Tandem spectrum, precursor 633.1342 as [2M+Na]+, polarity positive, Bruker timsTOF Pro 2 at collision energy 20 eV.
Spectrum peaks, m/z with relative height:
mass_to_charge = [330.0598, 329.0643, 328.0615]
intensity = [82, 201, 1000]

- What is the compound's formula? C15H15NO4S
